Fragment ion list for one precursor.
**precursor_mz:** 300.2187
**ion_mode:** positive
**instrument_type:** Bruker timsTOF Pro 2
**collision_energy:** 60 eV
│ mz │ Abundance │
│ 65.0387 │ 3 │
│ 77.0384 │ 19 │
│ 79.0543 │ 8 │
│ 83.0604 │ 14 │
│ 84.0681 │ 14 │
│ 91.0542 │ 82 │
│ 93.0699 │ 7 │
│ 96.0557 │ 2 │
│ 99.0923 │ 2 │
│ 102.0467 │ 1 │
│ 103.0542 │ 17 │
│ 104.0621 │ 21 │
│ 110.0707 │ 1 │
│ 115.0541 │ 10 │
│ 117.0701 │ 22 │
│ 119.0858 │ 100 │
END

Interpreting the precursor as [M+H]+ gives M = 300.2187 - 1.0073, i.e. 299.2114 Da.
6 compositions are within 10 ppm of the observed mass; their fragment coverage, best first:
C17H25N5 +1.4 ppm, 100%
C14H26FN5O -2.4 ppm, 85%
C14H29N5S -9.8 ppm, 84%
Taking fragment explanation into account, C17H25N5 ranks highest (+1.4 ppm; RDBE 8).
Which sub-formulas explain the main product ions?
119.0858 C9H11+, loss of C8H15N5
117.0701 C9H9+, loss of C8H17N5
115.0541 C9H7+, loss of C8H19N5
104.0621 C8H8+, loss of C9H18N5
103.0542 C8H7+, loss of C9H19N5
91.0542 C7H7+, loss of C10H19N5; benzyl/tropylium
84.0681 C4H8N2+, loss of C13H18N3
83.0604 C4H7N2+, loss of C13H19N3
77.0384 C6H5+, loss of C11H21N5; phenyl
Portions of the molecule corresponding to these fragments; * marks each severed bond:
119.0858 *Cc1c(C)cccc1C
117.0701 *Cc1c(C)cccc1C
104.0621 *c1c(C)cccc1C
103.0542 *c1c(C)cccc1C
Record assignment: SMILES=Cc1nc(CN2CCN(Cc3c(C)cccc3C)CC2)n[nH]1; formula=C17H25N5
